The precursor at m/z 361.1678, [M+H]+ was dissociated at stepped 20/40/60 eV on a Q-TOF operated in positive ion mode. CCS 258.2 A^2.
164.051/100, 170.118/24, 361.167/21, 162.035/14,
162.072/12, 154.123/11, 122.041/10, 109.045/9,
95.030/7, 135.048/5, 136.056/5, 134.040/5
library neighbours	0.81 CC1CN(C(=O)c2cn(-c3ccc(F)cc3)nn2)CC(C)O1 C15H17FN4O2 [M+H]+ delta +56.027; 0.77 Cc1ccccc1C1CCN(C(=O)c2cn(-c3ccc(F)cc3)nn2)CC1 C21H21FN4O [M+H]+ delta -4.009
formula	C18H21FN4O3
fragments	170.118 C9H16NO2+, 154.123 C9H16NO+, 109.045 C7H6F+, 95.030 C6H4F+
diagnostic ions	109.045 = fluorobenzyl
smiles	O=C(c1cn(-c2ccc(F)cc2)nn1)N1CCOCC2(CCOCC2)C1
